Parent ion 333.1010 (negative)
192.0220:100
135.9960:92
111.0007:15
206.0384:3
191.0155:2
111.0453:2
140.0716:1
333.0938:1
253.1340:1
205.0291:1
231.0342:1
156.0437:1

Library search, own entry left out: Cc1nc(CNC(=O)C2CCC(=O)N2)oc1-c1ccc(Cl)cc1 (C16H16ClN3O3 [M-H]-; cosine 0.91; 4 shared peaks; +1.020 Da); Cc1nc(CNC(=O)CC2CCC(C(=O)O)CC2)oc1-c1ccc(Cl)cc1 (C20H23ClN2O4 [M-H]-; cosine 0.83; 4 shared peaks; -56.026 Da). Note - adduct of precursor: [M-H]-. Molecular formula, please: C17H19ClN2O3. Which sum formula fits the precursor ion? C17H18ClN2O3-. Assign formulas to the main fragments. 206.0384 C11H9ClNO-; 192.0220 C10H7ClNO-; 111.0007 C6H4Cl-. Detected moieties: carboxylic acid, tertiary amine, benzene ring, piperidine, aryl chloride. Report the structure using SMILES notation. Cc1nc(CN2CCCCC2C(=O)O)oc1-c1ccc(Cl)cc1. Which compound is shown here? 1-{[5-(4-chlorophenyl)-4-methyl-1,3-oxazol-2-yl]methyl}piperidine-2-carboxylic acid. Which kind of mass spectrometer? Bruker timsTOF Pro 2. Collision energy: 40 eV. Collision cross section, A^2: 194.4.
